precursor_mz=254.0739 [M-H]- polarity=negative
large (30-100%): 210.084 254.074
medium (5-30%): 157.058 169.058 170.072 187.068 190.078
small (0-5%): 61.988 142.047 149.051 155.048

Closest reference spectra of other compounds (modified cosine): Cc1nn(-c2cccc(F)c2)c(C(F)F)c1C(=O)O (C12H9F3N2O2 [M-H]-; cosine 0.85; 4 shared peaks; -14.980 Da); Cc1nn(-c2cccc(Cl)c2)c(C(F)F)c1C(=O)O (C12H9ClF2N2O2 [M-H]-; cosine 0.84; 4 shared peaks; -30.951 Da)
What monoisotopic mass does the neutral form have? 255.0819
Which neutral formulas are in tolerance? C14H10FN3O (+1.5 ppm), C11H11F2N3O2 (-3.0 ppm), C6H14FN5O3S (+4.1 ppm); 9 CHNOPSFCl formulas within 5 ppm
Which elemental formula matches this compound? C11H11F2N3O2
Inferred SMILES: c1(C)cc(C(F)F)c2c(C)nn(CC(=O)O)c2n1
MS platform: Orbitrap ID-X
Which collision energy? 15% (normalized)
